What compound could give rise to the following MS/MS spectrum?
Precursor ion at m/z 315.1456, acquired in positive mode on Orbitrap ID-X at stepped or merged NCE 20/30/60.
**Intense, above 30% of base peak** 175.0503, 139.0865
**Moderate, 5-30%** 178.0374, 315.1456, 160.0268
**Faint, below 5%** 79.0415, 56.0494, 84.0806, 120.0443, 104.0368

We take [M+H]+, so the intact neutral weighs 315.1456 - 1.0073 = 314.1383 Da.
There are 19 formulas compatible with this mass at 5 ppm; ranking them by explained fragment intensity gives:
C16H18N4O3 +1.4 ppm, 100%
C10H19N8O2P +4.7 ppm, 85%
C8H20ClFN8O2 +0.5 ppm, 60%
C13H19FN4O4 -2.3 ppm, 39%
C14H23N2O4P -3.9 ppm, 39%
C16H18N4O3 is favoured by the fragmentation data (+1.4 ppm; RDBE 10).
Product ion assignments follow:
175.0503 C9H7N2O2+, loss of C7H12N2O
160.0268 C8H4N2O2+, loss of C8H15N2O
139.0865 C7H11N2O+, loss of C9H8N2O2
Cleaved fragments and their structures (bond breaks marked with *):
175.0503 *C(=O)c1cnn2cccc(OC)c12
160.0268 *Oc1cccn2ncc(C(*)=O)c12
139.0865 *N1CCN(C2CC2)C(=O)C1
Conclusion: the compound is COc1cccn2ncc(C(=O)N3CCN(C4CC4)C(=O)C3)c12, formula C16H18N4O3.
